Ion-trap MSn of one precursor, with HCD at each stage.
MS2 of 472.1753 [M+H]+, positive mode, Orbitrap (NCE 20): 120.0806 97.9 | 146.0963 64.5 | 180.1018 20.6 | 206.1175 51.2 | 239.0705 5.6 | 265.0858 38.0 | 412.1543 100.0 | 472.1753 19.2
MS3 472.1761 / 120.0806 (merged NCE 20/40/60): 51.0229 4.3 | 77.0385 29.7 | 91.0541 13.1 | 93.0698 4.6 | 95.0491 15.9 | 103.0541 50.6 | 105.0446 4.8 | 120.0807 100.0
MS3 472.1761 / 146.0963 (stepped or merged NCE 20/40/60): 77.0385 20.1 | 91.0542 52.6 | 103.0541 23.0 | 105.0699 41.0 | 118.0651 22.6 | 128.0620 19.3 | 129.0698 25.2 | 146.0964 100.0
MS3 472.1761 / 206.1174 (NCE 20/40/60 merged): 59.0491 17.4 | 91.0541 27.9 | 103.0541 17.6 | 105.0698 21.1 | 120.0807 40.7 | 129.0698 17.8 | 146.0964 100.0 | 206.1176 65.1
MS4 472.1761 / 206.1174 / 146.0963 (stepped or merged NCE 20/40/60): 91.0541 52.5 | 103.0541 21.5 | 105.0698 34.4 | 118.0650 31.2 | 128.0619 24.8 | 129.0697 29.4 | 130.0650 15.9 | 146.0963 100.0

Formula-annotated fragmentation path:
C28H26NO6+, minus C20H16O6 gives C8H10N+
C28H26NO6+, minus C18H14O6 gives C10H12N+
C28H26NO6+, minus C16H10O4 gives C12H16NO2+, minus C2H4O2 gives C10H12N+
Question: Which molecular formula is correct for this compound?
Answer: C28H25NO6
Question: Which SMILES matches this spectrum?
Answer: COC(=O)C(Cc1ccccc1)NC(=O)C(C)Oc1ccc2c(-c3ccccc3)cc(=O)oc2c1
Question: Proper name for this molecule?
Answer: EiM07-19709
